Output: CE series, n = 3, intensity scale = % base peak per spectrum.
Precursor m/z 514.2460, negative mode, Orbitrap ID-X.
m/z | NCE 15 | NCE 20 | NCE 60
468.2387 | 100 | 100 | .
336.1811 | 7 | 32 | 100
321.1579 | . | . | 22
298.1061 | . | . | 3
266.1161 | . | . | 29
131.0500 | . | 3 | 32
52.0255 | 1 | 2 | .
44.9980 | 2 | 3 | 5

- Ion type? [M+HCOO]-
- Interpreted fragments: 468.2387 C28H30N5O2-; 131.0500 C9H7O-
- What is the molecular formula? C28H31N5O2
- Top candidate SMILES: C1Cc2c(O)cccc2C1N1C(=O)C(C)(C)c2cnc(Nc3cccc(CN4CCCC4)c3)nc21
